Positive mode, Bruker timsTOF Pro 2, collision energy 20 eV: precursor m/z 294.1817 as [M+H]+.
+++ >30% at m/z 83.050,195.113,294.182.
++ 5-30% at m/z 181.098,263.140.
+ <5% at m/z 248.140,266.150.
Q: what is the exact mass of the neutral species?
293.1739
What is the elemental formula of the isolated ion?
C15H24N3O3+
Assigned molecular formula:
C15H23N3O3
Annotated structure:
CCCc1nc(C(=O)N2CCN(C)C3(CCOC3)C2)co1
